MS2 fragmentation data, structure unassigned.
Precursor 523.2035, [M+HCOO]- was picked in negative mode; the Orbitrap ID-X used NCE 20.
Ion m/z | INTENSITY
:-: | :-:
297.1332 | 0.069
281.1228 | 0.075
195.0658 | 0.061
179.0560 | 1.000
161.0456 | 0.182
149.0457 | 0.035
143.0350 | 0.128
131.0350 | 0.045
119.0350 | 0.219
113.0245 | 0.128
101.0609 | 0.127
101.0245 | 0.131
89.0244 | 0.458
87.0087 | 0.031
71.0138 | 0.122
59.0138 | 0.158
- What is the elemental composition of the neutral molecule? C21H34O12
- Enter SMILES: CC(C)CC(=O)OC1OC=C(COC2OC(CO)C(O)C(O)C2O)C2CC(O)C(O)(CO)C12
- Name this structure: Kanokoside B
